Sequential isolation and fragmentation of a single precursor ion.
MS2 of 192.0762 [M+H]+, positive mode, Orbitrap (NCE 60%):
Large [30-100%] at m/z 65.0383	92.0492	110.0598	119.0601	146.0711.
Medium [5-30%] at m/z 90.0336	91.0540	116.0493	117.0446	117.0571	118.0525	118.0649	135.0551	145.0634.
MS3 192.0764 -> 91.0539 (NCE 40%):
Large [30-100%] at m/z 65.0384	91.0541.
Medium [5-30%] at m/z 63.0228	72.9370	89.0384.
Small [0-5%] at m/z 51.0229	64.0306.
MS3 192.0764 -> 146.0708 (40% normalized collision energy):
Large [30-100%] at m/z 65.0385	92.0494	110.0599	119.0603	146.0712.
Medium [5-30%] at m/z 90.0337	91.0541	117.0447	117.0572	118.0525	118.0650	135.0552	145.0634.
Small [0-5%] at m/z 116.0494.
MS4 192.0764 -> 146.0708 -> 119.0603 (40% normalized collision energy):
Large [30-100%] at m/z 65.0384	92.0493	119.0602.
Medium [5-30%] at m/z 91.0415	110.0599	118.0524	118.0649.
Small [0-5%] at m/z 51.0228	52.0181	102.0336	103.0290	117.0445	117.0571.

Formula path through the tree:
C9H10N3O2+ -(CH2O2)-> C8H8N3+ -(CHN)-> C7H7N2+
- Give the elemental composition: C9H9N3O2
- Enter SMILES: Cc1cnc2c(cnn2CC(=O)O)c1
